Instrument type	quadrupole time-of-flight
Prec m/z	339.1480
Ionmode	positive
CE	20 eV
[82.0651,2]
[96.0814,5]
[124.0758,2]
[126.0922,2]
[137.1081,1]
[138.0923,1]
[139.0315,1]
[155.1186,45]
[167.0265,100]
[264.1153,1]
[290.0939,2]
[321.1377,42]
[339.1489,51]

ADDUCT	[M+H]+
FORMULA	C17H23ClN2O3
SMILES	O=C(CC1(O)CCCN(C(=O)c2cc(C)c(Cl)cc2C)C1)NC
